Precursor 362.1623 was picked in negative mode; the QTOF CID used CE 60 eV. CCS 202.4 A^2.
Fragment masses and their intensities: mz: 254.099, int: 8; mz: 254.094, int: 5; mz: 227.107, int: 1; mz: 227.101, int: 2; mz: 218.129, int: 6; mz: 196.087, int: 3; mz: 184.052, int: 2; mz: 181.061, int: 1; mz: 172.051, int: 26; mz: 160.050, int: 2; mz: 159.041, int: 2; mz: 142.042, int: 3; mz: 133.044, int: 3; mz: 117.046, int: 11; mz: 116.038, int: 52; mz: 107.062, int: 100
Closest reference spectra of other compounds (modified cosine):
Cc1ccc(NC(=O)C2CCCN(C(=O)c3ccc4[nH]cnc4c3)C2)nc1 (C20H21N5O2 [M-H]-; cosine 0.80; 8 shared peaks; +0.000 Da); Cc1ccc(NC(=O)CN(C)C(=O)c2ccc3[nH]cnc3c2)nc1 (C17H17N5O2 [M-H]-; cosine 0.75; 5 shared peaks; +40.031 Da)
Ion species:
[M-H]-
Give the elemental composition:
C20H21N5O2
Elemental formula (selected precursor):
C20H20N5O2-
Write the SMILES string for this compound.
Cc1ccc(NC(=O)C2CCN(C(=O)c3ccc4[nH]cnc4c3)CC2)nc1
